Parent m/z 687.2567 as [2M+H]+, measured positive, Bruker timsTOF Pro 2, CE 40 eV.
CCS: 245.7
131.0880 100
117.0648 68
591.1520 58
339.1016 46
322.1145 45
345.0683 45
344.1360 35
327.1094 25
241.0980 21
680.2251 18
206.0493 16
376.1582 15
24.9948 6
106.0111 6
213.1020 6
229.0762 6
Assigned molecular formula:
C19H21NO3S
Give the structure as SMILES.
c1ccccc1C(NC(=O)CS(=O)(=O)c1ccccc1C)C1CC1
What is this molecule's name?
N-[cyclopropyl(phenyl)methyl]-2-(2-methylbenzenesulfonyl)acetamide
